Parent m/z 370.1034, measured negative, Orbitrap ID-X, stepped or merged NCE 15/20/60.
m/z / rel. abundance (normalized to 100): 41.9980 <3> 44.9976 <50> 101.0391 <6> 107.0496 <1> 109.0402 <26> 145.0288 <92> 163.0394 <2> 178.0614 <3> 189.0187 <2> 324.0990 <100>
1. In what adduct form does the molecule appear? [M+HCOO]-
2. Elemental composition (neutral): C17H15N3O4
3. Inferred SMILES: Cc1ccc(=O)n(CCNC(=O)c2cc(=O)c3ccccc3o2)n1
